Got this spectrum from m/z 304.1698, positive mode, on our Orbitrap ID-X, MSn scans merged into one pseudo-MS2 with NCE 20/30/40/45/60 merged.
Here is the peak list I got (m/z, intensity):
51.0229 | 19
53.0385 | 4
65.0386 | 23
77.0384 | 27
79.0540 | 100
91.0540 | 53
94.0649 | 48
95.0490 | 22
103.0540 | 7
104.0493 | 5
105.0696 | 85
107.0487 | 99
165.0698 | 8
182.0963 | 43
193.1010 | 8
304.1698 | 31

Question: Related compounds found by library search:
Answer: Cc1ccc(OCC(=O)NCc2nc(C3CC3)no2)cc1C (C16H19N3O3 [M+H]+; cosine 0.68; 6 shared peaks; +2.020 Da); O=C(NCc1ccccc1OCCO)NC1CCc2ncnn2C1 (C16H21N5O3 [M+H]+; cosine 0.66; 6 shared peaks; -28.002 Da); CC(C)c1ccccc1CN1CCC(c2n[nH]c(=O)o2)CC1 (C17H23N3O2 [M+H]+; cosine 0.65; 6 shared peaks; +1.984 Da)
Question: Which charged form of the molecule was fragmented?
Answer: [M+H]+
Question: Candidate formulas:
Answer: C21H21NO (+0.7 ppm), C13H22F5NO (+1.2 ppm), C11H19F2N7O (+2.0 ppm), C13H25N3O3S (+2.8 ppm), C18H22FNO2 (-3.1 ppm); 10 CHNOPSFCl formulas within 5 ppm
Question: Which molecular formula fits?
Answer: C21H21NO
Question: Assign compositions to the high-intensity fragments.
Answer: 107.0487 C7H7O+, 105.0696 C8H9+, 79.0540 C6H7+
Question: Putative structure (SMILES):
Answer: OC(CC(Nc1ccccc1)c1ccccc1)c1ccccc1
